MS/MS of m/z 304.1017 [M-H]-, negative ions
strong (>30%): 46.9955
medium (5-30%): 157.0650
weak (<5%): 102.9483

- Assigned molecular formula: C16H19NO3S
- Which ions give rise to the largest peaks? 46.9955 CH3S-
- Predicted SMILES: CSCCC(NCc1ccc(-c2ccccc2)o1)C(=O)O
- Instrument: Orbitrap ID-X
- Which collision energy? NCE 60%
